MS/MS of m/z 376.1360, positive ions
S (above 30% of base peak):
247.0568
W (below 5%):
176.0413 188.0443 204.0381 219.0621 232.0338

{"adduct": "[M+H]+", "neutral_mass": "375.1282", "formula": "C20H19F2NO4", "precursor_ion": "C20H20F2NO4+", "smiles": "COc1ccc(-c2ccc(C(=O)N3CCCC(C(=O)O)C3)c(F)c2)c(F)c1", "instrument": "Bruker timsTOF Pro 2", "collision_energy": "40 eV", "ccs": "189.2"}
